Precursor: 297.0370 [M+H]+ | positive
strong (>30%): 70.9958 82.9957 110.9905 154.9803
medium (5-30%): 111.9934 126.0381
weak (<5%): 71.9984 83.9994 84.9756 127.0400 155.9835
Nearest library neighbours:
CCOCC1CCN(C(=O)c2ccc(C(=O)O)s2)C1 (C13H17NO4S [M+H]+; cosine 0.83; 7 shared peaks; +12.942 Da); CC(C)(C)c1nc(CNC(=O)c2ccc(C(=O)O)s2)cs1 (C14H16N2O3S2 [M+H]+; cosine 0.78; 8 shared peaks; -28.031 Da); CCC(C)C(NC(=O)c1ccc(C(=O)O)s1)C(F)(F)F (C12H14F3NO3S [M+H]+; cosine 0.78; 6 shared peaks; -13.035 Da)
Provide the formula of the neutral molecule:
C12H12N2O3S2
Write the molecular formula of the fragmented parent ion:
C12H13N2O3S2+
Main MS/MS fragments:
154.9803 C6H3O3S+, 110.9905 C5H3OS+, 82.9957 C4H3S+
Write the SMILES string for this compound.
CCc1nc(CNC(=O)c2ccc(C(=O)O)s2)cs1
MS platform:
Bruker timsTOF Pro 2
Collision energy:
60 eV
CCS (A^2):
168.3
